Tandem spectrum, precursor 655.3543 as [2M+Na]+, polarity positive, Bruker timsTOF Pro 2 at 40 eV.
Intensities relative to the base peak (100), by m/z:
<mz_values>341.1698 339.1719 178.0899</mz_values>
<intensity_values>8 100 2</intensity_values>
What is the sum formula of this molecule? C15H28N2O3S. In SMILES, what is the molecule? CC1CCC(NC(=O)NC2CCCCC2S(C)(=O)=O)CC1.
